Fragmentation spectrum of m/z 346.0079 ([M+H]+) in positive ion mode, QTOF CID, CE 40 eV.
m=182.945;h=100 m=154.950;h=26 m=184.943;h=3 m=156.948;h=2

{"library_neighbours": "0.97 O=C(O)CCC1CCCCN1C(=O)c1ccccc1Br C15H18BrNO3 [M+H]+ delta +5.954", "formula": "C16H12BrNO3", "precursor_ion": "C16H13BrNO3+", "fragments": "182.945 C7H4BrO+; 154.950 C6H4Br+", "smiles": "C(=O)(c1ccccc1Br)N1CC(C(=O)O)c2ccccc21", "name": "1-(2-bromobenzoyl)-2,3-dihydro-1H-indole-3-carboxylic acid"}
